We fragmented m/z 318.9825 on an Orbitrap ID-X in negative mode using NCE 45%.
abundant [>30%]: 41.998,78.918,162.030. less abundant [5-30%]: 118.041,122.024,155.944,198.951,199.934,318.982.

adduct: [M-H]-
neutral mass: 319.9909
formula: C12H9BrN4O2
diagnostic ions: 78.918 = bromide, 41.998 = cyanate
groups: amide, pyridine, aryl bromide
smiles: O=C(NNC(=O)c1cncc(Br)c1)c1cccnc1
